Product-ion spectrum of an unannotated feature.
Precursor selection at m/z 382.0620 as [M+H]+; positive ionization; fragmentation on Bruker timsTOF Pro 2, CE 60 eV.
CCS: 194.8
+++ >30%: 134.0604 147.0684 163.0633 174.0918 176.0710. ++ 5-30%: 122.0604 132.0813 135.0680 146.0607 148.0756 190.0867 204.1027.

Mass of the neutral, [M+H]+ basis: 382.0620 - 1.0073 = 381.0547 Da
Elemental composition C18H17Cl2NO4 (+3.3 ppm, RDBE 10), picked from 165 formulas within 10 ppm.
With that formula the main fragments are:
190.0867 C11H12NO2+, loss of C7H6Cl2O2
176.0710 C10H10NO2+, loss of C8H8Cl2O2
174.0918 C11H12NO+, loss of C7H6Cl2O3
163.0633 C9H9NO2+, loss of C9H9Cl2O2
148.0756 C9H10NO+, loss of C9H8Cl2O3
147.0684 C9H9NO+, loss of C9H9Cl2O3
135.0680 C8H9NO+, loss of C10H9Cl2O3
134.0604 C8H8NO+, loss of C10H10Cl2O3
132.0813 C9H10N+, loss of C9H8Cl2O4
Bond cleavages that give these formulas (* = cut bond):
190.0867 *C(*)COc1ccc2c(c1)NC(=O)CC2
176.0710 *COc1ccc2c(c1)NC(=O)CC2
163.0633 *Oc1ccc2c(c1)NC(=O)CC2
148.0756 *c1ccc2c(c1)NC(=O)CC2
Our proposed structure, O=C1CCc2ccc(OCC(O)COc3c(Cl)cccc3Cl)cc2N1, matches the formula C18H17Cl2NO4.
